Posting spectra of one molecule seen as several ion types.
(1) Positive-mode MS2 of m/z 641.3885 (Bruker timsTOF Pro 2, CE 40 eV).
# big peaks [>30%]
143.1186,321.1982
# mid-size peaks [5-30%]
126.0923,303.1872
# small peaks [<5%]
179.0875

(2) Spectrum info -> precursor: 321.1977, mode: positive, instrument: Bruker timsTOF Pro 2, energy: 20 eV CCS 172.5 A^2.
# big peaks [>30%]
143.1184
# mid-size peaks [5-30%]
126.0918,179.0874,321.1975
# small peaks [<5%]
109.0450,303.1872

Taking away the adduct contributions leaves 320.1906 from 641.3885 as [2M+H]+, 320.1904 from 321.1977 as [M+H]+.
Which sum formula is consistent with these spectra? C18H25FN2O2. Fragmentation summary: from the [M+H]+ precursor, 303.1872 C18H24FN2O+, 179.0874 C11H12FO+, 143.1184 C7H15N2O+, 126.0918 C7H12NO+. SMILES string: CC(CC(=O)NCC1CC(=O)NC(C)C1)Cc1cccc(F)c1.
